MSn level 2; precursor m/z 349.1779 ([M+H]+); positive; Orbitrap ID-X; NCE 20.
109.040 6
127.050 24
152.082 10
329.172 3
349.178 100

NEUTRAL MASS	348.1710
FORMULA	C16H21FN6O2
FRAGMENTS	329.172 C16H21N6O2+, 152.082 C7H10N3O+, 109.040 C5H5N2O+
SMILES	CC(C)c1nc(N2CCN(C(=O)c3cn(C)cn3)CC2)[nH]c(=O)c1F
